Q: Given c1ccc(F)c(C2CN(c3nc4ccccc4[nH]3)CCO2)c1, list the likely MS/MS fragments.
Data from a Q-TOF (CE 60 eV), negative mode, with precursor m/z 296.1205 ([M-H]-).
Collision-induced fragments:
tall [>30%] at m/z 117.045 [C7H5N2-] / 131.048 / 132.055 [C7H6N3-] / 142.041 [C8H4N3-] / 158.072 [C9H8N3-].
medium [5-30%] at m/z 133.040 / 144.056 [C8H6N3-] / 146.074 / 156.058 / 205.077 / 250.076 [C15H9FN3-] / 258.103 [C17H12N3-].
